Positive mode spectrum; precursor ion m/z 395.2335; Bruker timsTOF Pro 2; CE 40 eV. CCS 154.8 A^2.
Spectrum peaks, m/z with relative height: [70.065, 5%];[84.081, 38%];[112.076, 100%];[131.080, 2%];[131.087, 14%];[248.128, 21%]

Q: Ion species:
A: [M+H]+
Q: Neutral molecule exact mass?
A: 394.2256
Q: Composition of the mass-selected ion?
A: C24H31N2O3+
Q: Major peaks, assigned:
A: 248.128 C14H18NO3+, 131.087 C10H11+, 112.076 C6H10NO+, 84.081 C5H10N+, 70.065 C4H8N+
Q: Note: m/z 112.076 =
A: C6H10NO+
Q: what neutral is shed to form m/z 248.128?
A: C10H13N
Q: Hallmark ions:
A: 70.065 = pyrrolinium (proline/pyrrolidine immonium)
Q: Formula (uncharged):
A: C24H30N2O3
Q: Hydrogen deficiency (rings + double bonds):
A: 11
Q: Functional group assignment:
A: amide, methoxy, secondary amine, benzene ring, pyrrolidine
Q: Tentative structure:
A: N(Cc1ccc(OCC(=O)N2CCCC2)c(OC)c1)C1CCCc2ccccc21
Q: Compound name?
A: 2-(2-methoxy-4-{[(1,2,3,4-tetrahydronaphthalen-1-yl)amino]methyl}phenoxy)-1-(pyrrolidin-1-yl)ethan-1-one
